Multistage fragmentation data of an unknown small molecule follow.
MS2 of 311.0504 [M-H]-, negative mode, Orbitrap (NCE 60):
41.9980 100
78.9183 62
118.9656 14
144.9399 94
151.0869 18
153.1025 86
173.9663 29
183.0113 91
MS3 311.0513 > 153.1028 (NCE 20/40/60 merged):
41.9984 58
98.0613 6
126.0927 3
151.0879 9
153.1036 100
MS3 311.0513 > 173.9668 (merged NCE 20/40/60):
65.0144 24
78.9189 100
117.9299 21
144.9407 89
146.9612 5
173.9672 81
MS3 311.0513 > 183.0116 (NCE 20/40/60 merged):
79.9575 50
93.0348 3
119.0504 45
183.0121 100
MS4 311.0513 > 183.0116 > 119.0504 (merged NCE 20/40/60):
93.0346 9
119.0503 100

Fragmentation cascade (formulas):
C12H16BrN4O- -(C4H3BrN2)-> C8H13N2O-
C12H16BrN4O- -(C8H11NO)-> C4H5BrN3-
Question: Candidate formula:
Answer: C12H17BrN4O
Question: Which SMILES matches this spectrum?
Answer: NC1CC2CC(C(=O)NCc3[nH]ncc3Br)CC12
